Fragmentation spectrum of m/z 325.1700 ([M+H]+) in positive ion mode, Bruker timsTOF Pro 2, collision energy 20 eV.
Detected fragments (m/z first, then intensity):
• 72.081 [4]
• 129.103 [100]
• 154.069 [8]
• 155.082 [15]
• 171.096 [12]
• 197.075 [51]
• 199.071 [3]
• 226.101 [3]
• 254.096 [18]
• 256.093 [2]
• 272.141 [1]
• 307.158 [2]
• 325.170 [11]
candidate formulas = C23H20N2 (+0.2 ppm), C15H21F5N2 (+0.7 ppm), C15H24N4O2S (+2.2 ppm), C13H26FN2O4P (+4.0 ppm); 32 CHNOPSFCl formulas within 10 ppm
formula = C15H24N4O2S
groups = amide, urea, pyrrolidine, thiazole
smiles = CC(C)(C)c1csc(CNC(=O)NCC(=O)N2CCCC2)n1
